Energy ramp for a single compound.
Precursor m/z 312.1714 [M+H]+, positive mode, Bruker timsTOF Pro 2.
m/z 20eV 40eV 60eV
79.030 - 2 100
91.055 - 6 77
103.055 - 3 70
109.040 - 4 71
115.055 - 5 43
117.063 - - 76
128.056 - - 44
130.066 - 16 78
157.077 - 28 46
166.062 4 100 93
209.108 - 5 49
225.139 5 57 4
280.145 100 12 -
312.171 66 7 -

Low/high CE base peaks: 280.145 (C17H18N3O+) / 79.030 (C4H3N2+).
{"fragments": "280.145 C17H18N3O+, 209.108 C14H13N2+, 166.062 C7H8N3O2+, 157.077 C10H9N2+, 115.055 C9H7+, 109.040 C5H5N2O+, 103.055 C8H7+, 91.055 C7H7+", "formula": "C18H21N3O2", "smiles": "COC(=O)c1cnc(N2CCC(C)(c3ccccc3)CC2)cn1"}
